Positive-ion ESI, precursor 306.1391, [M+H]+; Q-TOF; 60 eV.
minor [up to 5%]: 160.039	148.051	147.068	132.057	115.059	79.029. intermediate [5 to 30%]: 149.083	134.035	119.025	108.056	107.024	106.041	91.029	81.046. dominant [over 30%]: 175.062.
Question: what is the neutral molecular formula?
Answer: C14H19N5OS
Question: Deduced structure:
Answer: Cc1nc2ccc(NC(=O)NCC3(C)CCCS3)cn2n1
